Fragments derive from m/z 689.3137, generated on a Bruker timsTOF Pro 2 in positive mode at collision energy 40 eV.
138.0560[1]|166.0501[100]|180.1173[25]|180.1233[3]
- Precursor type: [2M+H]+
- Elemental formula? C19H21FN2O3
- Assign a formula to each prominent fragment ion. 180.1173 C11H15FN+; 166.0501 C8H8NO3+
- What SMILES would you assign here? Cc1cc(O)cc(=O)n1CC(=O)N1CCC(Cc2ccc(F)cc2)C1
